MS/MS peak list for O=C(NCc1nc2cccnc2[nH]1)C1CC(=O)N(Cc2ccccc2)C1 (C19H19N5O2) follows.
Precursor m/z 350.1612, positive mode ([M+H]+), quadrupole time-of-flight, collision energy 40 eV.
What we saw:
No.  mz  RA %  ion
1  231.0885  12  C11H11N4O2+
2  222.1023  5
3  149.0827  19  C7H9N4+
4  132.0562  73  C7H6N3+
5  120.0810  2  C8H10N+
6  91.0545  100  C7H7+
CCS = 171.6
